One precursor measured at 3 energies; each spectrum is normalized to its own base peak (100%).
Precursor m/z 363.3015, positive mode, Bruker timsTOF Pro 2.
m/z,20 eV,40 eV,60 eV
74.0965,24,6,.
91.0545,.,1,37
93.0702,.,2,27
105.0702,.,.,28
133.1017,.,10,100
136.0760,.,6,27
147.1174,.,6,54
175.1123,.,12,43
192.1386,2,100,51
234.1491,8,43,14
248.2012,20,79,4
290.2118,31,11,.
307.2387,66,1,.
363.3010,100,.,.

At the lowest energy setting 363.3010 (C22H39N2O2+) is the base peak; at the highest, 133.1017 (C10H13+) is.
Which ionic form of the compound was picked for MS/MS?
[M+H]+
Top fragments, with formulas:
307.2387 C18H31N2O2+, 290.2118 C18H28NO2+, 248.2012 C16H26NO+, 234.1491 C14H20NO2+, 192.1386 C12H18NO+, 175.1123 C12H15O+, 147.1174 C11H15+, 133.1017 C10H13+
What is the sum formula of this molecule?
C22H38N2O2
Molecular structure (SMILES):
CC(C)(C)NC(=O)CC12CC3CC(C1)CC(CC(=O)NC(C)(C)C)(C3)C2
